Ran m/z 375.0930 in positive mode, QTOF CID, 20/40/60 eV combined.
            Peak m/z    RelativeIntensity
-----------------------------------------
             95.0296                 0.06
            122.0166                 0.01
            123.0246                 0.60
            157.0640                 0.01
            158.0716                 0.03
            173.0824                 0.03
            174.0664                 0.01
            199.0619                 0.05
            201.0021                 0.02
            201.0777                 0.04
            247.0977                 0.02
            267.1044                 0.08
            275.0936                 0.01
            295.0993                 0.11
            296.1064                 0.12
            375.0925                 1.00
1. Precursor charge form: [M+H]+
2. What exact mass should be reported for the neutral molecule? 374.0849
3. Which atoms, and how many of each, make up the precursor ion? C17H16FN4O3S+
4. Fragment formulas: 295.0993 C16H12FN4O+, 267.1044 C15H12FN4+, 199.0619 C10H7N4O+, 173.0824 C9H9N4+, 123.0246 C7H4FO+, 95.0296 C6H4F+
5. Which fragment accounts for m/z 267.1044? C15H12FN4+
6. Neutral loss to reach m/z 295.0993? CH4O2S
7. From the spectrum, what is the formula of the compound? C17H15FN4O3S
8. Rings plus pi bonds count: 12
9. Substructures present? amide, benzene ring, aryl fluoride
10. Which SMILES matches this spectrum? Cn1cnnc1-c1cccc(NC(=O)c2cc(S(C)(=O)=O)ccc2F)c1
